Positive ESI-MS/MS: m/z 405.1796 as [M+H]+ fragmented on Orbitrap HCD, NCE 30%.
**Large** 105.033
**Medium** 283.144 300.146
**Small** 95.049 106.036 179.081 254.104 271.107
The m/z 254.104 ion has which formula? C15H14N2O2+. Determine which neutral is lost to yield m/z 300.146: C7H5O. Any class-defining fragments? 105.033 = benzoyl. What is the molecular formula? C24H24N2O4. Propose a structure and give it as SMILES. c1ccccc1C(=O)Nc1cc(OCC)c(NC(=O)c2ccccc2)cc1OCC.
